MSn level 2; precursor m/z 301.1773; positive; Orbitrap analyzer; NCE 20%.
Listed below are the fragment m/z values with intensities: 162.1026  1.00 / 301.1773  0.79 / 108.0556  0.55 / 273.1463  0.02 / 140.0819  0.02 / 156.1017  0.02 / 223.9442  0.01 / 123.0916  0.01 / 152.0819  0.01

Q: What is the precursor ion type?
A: [M+H]+
Q: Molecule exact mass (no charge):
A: 300.1699
Q: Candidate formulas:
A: C17H23F3O (-0.3 ppm), C15H20N6O (+0.5 ppm), C11H25FN2O6 (+1.2 ppm); 10 CHNOPSFCl formulas within 5 ppm
Q: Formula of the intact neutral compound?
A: C15H20N6O
Q: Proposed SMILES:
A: C(C)Oc1cc(NC2CCN(c3cnccn3)CC2)ncn1
